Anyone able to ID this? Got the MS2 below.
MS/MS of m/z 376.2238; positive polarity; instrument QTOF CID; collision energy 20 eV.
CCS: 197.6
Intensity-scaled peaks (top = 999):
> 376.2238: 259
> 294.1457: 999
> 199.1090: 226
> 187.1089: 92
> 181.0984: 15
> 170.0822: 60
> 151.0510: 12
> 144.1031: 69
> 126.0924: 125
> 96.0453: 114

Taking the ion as [M+H]+, the neutral mass is 376.2238 - 1.0073 = 375.2165 Da.
10 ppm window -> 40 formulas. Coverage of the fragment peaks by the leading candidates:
C20H29N3O4 +1.9 ppm, 100%
C14H30N7O3P +4.7 ppm, 100%
C13H26FN9O3 +6.0 ppm, 100%
C16H25N9O2 +9.1 ppm, 100%
The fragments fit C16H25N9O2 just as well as C20H29N3O4, but the true formula is C20H29N3O4 (+1.9 ppm, RDBE 8).
The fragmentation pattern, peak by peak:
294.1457 C14H20N3O4+, loss of C6H10
199.1090 C9H15N2O3+, loss of C11H15NO
187.1089 C8H15N2O3+, loss of C12H15NO
170.0822 C8H12NO3+, loss of C12H18N2O
144.1031 C7H14NO2+, loss of C13H16N2O2
126.0924 C7H12NO+, loss of C13H18N2O3
96.0453 C5H6NO+, loss of C15H24N2O3
Substructure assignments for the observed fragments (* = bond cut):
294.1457 *Oc1ccc(CNC(=O)N2CCCC(CC(=O)O)C2)cn1
199.1090 *CNC(=O)N1CCCC(CC(=O)O)C1
187.1089 *NC(=O)N1CCCC(CC(=O)O)C1
170.0822 *C(=O)N1CCCC(CC(=O)O)C1
Identified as O=C(O)CC1CCCN(C(=O)NCc2ccc(OC3CCCCC3)nc2)C1 (molecular formula C20H29N3O4).
Other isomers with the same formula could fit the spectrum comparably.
